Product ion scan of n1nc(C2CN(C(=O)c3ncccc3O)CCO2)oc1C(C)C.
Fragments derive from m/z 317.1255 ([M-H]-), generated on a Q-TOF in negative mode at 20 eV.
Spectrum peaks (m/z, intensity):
> 30 %: 111.056 [C5H7N2O-], 153.067 [C7H9N2O2-], 163.051 [C8H7N2O2-], 317.126 [C15H17N4O4-]
5–30 %: 138.019
≤ 5 %: 159.054
